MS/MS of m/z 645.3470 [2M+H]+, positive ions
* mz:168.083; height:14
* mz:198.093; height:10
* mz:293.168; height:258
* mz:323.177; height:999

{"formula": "C17H23FN2O3", "groups": "urea, benzene ring, aryl fluoride", "smiles": "C=CCC(CC)NC(=O)NCCc1cc(F)cc2c1OCOC2", "name": "1-[2-(6-fluoro-2,4-dihydro-1,3-benzodioxin-8-yl)ethyl]-3-(hex-5-en-3-yl)urea", "instrument": "Bruker timsTOF Pro 2", "collision_energy": "20 eV", "ccs": "246.7"}
